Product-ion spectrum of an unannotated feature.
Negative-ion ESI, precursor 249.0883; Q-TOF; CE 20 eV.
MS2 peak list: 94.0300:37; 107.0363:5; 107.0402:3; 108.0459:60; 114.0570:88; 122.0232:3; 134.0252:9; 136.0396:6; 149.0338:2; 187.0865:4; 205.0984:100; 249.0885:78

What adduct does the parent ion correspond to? [M-H]-. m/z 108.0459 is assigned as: C6H6NO-. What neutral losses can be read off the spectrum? CO2 (carbon dioxide) to 205.0984. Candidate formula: C12H14N2O4. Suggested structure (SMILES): O=C(O)C1CCCN1C(=O)Cn1ccccc1=O.
